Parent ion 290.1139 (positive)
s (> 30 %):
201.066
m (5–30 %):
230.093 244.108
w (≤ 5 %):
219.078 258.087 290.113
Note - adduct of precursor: [M+H]+. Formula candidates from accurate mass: C14H15N3O4 (+1.3 ppm), C7H12F5N7 (-2.8 ppm), C9H21F2N3OS2 (-9.6 ppm); 33 CHNOPSFCl formulas within 10 ppm. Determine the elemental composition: C14H15N3O4. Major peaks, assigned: 244.108 C13H14N3O2+, 230.093 C12H12N3O2+, 201.066 C11H9N2O2+. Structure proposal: COC(=O)CNC(=O)c1cc(-c2ccc(OC)cc2)n[nH]1. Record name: methyl 2-{[3-(4-methoxyphenyl)-1H-pyrazol-5-yl]formamido}acetate. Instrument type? Bruker timsTOF Pro 2. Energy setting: 20 eV. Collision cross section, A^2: 169.4.
